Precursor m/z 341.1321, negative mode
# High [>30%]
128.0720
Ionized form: [M-H]-. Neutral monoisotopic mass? 342.1391. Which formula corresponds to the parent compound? C16H20F2N2O4. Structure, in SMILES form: CC(NC(=O)N1CCC(C(=O)O)CC1)c1cccc(OC(F)F)c1. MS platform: Bruker timsTOF Pro 2. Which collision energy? 40 eV. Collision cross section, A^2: 172.6.
